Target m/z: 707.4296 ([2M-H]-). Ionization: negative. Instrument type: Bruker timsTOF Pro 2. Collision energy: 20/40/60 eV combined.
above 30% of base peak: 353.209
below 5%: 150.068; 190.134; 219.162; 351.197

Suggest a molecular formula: C19H26N6O. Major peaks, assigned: 353.209 C19H25N6O-; 190.134 C11H16N3-. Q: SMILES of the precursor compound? Cc1ncc(C(=O)N2CC(c3nc(C(C)C)n[nH]3)C(C3CC3)C2)c(C)n1.
